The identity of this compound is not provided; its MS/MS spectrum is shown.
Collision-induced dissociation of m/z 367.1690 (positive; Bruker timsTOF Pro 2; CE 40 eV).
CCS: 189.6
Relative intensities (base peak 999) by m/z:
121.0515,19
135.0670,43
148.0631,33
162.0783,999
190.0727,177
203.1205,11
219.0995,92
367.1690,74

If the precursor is [M+H]+, then M = 367.1690 - 1.0073 = 366.1617 Da.
Filtering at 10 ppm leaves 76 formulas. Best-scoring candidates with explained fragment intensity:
C16H20F2N6O2 +0.4 ppm, 100%
C17H24FN4O2P -1.0 ppm, 100%
C18H24ClFN4O -1.5 ppm, 100%
C19H19FN6O +3.5 ppm, 100%
In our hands C19H19FN6O and C16H20F2N6O2 covered the product ions equally; we went with C19H19FN6O (+3.5 ppm, RDBE 13).
MS2 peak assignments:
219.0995 C9H11N6O+, loss of C10H9F
190.0727 C8H8N5O+, loss of C11H12FN
Substructures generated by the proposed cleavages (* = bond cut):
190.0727 *C(=O)CN(C)c1ncnc2nc[nH]c12
Output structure CN(CC(=O)N1CC=C(c2ccccc2F)CC1)c1ncnc2nc[nH]c12, formula C19H19FN6O.
